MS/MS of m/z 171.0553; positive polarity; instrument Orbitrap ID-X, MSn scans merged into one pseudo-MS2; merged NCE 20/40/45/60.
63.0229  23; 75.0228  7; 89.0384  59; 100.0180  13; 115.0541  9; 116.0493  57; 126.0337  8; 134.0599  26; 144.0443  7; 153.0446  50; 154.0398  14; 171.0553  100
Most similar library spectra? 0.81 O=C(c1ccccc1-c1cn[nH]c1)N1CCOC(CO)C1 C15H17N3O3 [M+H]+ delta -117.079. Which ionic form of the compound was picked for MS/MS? [M+H-H2O]+. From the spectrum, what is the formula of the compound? C10H8N2O2. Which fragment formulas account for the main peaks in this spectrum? 153.0446 C10H5N2+; 126.0337 C9H4N+; 89.0384 C7H5+. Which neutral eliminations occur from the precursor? H2O (water) to 153.0446. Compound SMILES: n1cc(-c2ccccc2C(=O)O)c[nH]1. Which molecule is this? 2-(1H-pyrazol-4-yl)benzoic acid.
